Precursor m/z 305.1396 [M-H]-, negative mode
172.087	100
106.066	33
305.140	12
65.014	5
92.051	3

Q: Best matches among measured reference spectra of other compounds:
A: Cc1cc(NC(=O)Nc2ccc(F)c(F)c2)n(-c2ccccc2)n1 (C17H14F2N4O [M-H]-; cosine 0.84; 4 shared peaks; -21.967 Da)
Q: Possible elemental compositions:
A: C14H23FO6 (-3.2 ppm), C10H19F5N4O (-3.4 ppm), C18H18N4O (-3.9 ppm), C18H23FOS (+4.9 ppm); 15 CHNOPSFCl formulas within 5 ppm
Q: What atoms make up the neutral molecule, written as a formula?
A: C18H18N4O
Q: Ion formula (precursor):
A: C18H17N4O-
Q: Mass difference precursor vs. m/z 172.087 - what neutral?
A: C8H7NO
Q: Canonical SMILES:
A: c1cccc(-n2nc(C)cc2NC(=O)Nc2ccc(C)cc2)c1
Q: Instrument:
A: Orbitrap ID-X
Q: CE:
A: stepped or merged NCE 15/20/60
